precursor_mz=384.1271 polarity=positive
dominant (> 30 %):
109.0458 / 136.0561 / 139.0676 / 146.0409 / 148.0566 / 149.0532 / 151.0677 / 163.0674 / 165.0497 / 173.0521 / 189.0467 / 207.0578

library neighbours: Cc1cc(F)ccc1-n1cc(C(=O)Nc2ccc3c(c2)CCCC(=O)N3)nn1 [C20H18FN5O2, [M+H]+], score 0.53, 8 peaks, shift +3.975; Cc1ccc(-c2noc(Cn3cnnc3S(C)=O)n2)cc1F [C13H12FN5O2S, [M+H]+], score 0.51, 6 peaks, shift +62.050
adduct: [M+H]+
candidate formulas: C19H15F2N5O2 (+1.2 ppm), C14H18F5N5S (-1.3 ppm), C13H25F4NO3S2 (-3.6 ppm), C18H20ClF2N3O2 (-3.6 ppm), C13H26Cl2F3N3S (+5.7 ppm); 120 CHNOPSFCl formulas within 10 ppm
formula: C19H15F2N5O2
fragments: 207.0578 C10H8FN2O2+, 136.0561 C8H7FN+
smiles: Cc1cc(F)ccc1-n1cc(C(=O)Nc2cc3c(cc2F)NC(=O)CC3)nn1
instrument: Bruker timsTOF Pro 2
collision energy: 60 eV
ccs: 203.6
